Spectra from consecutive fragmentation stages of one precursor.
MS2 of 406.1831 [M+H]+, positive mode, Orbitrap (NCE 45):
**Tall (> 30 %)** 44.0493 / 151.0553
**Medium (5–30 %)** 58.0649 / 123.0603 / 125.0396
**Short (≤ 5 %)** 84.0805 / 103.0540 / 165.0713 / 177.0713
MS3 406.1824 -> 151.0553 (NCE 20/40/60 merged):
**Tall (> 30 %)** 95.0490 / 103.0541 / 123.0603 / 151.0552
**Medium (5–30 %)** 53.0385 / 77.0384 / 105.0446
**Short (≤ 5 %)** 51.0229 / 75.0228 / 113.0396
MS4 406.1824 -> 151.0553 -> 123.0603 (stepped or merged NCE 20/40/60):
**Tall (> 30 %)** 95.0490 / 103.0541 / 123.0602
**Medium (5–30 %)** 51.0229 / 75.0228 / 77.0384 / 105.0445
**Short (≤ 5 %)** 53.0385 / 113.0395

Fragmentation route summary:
C22H26F2NO4+ -(C13H18FNO3)-> C9H8FO+ -(CO)-> C8H8F+
formula: C22H25F2NO4
class: Benzopyrans / 1-benzopyrans
name: Levonebivolol
smiles: OC(CNCC(O)C1CCc2cc(F)ccc2O1)C1CCc2cc(F)ccc2O1
